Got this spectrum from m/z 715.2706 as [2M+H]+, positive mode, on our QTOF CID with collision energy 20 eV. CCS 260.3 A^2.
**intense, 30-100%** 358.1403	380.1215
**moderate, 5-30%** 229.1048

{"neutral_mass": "357.1325", "formula": "C18H19N3O5", "precursor_ion": "C36H39N6O10+"}
